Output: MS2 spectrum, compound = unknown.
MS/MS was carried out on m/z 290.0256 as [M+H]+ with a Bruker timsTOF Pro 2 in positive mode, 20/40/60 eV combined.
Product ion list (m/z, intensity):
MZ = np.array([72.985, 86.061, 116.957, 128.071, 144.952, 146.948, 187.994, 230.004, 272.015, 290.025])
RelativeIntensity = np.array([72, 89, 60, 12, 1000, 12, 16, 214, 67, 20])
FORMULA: C11H12ClNO4S
SMILES: O=C(O)CC1COCCN1C(=O)c1ccc(Cl)s1
